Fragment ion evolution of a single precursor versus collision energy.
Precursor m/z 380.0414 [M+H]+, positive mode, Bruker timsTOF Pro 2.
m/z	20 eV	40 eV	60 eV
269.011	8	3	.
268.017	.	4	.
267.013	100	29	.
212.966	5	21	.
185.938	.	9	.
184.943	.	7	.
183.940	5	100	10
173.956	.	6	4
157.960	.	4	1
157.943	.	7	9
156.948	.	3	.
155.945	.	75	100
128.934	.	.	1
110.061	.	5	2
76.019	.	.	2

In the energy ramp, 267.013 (C11H12BrN2O+) starts as the base peak and 155.945 (C5H3BrN+) ends as it.
List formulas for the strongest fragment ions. 267.013 C11H12BrN2O+; 212.966 C7H6BrN2O+; 183.940 C6H3BrNO+; 155.945 C5H3BrN+. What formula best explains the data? C16H15BrFN3O2. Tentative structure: O=C(c1ncccc1Br)N1CCCC(Oc2ncccc2F)C1.
